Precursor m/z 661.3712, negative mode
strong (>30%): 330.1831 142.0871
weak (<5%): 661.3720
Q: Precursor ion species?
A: [2M-H]-
Q: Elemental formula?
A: C18H25N3O3
Q: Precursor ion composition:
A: C36H49N6O6-
Q: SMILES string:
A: O=C(NC1CCC(C(=O)O)CC1)NC(c1ccccn1)C1CCC1
Q: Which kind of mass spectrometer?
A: Bruker timsTOF Pro 2
Q: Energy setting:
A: 20/40/60 eV combined
Q: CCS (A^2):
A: 269.2
